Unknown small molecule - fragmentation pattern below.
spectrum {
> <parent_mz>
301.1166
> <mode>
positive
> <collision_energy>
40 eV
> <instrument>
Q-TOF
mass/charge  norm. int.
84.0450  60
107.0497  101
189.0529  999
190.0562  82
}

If [M+H]+ is correct, the neutral compound is 301.1166 - 1.0073 = 300.1093 Da.
Accurate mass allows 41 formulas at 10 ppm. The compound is C14H15F3N2O2 (+2.5 ppm, 7 rings plus double bonds).
Assign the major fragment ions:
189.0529 C9H8F3O+, loss of C5H8N2O
107.0497 C7H7O+, loss of C7H9F3N2O; hydroxybenzyl
84.0450 C4H6NO+, loss of C10H10F3NO
Bond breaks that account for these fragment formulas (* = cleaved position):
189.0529 *Cc1ccc(OCC(F)(F)F)cc1
84.0450 *c1cnc(C)o1
Annotation: Cc1ncc(CNCc2ccc(OCC(F)(F)F)cc2)o1, C14H15F3N2O2
